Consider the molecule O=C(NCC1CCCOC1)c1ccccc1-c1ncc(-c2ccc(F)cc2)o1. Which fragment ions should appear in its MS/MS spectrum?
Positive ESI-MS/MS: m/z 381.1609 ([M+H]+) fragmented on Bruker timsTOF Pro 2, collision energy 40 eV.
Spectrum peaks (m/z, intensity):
# MAJOR
266.061
# MODERATE
104.026 / 105.034
# MINOR
123.024 / 239.050 / 265.076
Ion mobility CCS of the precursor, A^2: 194.1
